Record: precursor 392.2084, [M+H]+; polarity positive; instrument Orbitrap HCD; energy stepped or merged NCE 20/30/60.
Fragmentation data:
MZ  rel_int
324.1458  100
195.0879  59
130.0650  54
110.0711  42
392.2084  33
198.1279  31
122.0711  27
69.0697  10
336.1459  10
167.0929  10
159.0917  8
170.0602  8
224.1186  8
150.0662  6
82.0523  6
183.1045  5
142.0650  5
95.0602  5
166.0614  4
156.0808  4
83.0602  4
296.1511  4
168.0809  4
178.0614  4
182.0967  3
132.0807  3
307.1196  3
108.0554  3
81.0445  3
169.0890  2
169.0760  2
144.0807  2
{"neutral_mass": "391.2008", "formula": "C22H25N5O2", "rdbe": "13", "smiles": "C=CC(C)(C)C12CC3C(=O)NC(Cc4cnc[nH]4)C(=O)N3C1Nc1ccccc12", "name": "3,12-Dihydroroquefortine"}
